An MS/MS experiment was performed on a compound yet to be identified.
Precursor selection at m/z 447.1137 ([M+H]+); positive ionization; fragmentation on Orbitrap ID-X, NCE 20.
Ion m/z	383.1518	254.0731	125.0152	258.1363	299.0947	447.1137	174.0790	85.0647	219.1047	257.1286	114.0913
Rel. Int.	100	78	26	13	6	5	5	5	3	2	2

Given [M+H]+, one obtains M = 447.1137 - 1.0073 = 446.1064 Da.
Accurate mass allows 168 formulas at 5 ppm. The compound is C22H23ClN2O4S (-0.6 ppm, 12 rings plus double bonds).
Peak-by-peak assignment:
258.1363 C15H18N2O2+, loss of C7H6ClO2S
174.0790 C10H10N2O+, loss of C12H14ClO3S
125.0152 C7H6Cl+, loss of C15H18N2O4S; chlorobenzyl
85.0647 C5H9O+, loss of C17H15ClN2O3S
Candidate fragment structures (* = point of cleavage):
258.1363 *c1cn(CC(=O)NCC2CCCO2)c2ccccc12
174.0790 *NC(=O)Cn1cc(*)c2ccccc21
125.0152 *Cc1ccccc1Cl
85.0647 *CC1CCCO1
Formula C22H23ClN2O4S - structure O=C(Cn1cc(S(=O)(=O)Cc2ccccc2Cl)c2ccccc21)NCC1CCCO1.
